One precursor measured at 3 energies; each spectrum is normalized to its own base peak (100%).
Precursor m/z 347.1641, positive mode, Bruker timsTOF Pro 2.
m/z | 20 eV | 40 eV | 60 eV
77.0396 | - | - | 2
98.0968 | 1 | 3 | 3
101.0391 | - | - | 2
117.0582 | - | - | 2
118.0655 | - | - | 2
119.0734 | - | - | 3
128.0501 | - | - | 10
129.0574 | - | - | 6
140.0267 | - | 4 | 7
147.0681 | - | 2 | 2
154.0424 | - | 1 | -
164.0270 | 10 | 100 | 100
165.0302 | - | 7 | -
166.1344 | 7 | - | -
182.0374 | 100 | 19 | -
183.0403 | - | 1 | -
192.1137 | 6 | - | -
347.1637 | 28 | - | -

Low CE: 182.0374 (C9H9ClNO+) most intense. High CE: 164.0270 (C9H7ClN+) most intense.
1. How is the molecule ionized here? [M+H]+
2. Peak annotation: 182.0374 C9H9ClNO+, 164.0270 C9H7ClN+
3. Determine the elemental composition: C18H23ClN4O
4. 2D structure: CCNc1ccc(Cl)cc1C(=O)N1CCC(Cn2cccn2)CC1
